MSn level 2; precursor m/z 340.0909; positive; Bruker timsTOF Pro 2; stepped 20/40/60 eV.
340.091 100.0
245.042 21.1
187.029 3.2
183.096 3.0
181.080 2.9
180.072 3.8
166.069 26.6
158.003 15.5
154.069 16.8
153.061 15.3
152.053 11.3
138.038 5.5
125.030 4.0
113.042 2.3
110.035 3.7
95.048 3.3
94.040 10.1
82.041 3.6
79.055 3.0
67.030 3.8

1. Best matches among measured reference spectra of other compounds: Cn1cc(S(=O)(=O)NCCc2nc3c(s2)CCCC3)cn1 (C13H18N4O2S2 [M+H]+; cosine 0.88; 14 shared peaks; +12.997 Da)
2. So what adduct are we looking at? [M+H]+
3. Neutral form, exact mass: 339.0824
4. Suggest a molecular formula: C13H17N5O2S2
5. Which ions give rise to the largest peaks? 245.042 C9H13N2O2S2+; 166.069 C9H12NS+; 158.003 C4H4N3O2S+; 154.069 C8H12NS+; 153.061 C8H11NS+; 152.053 C8H10NS+; 138.038 C7H8NS+; 94.040 C4H4N3+
6. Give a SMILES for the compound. Nc1ncc(S(=O)(=O)NCCc2nc3c(s2)CCCC3)cn1
